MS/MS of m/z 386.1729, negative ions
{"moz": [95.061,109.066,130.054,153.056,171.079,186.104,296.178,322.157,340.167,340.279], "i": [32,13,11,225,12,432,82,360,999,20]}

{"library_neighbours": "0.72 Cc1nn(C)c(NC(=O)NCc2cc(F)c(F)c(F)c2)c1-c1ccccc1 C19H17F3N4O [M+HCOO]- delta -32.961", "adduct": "[M+HCOO]-", "formula": "C19H23N3O3", "fragments": "340.167 C19H22N3O3-, 322.157 C19H20N3O2-, 296.178 C18H22N3O-, 186.104 C11H12N3-, 153.056 C8H9O3-", "smiles": "Cc1cc(C)n(-c2cccc(NC(=O)C3CCC(C(=O)O)CC3)c2)n1", "instrument": "Bruker timsTOF Pro 2", "collision_energy": "stepped 20/40/60 eV", "ccs": "198.0"}
